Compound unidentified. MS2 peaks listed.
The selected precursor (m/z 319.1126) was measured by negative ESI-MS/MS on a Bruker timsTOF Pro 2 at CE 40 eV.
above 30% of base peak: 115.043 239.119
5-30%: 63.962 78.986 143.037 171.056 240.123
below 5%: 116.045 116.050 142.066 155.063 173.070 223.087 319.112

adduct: [M-H]-
formula: C16H20N2O3S
groups: amide; benzene ring; indole
smiles: c1cc2cc(C(=O)N(C)C3CCCC3S(C)(=O)=O)ccc2[nH]1
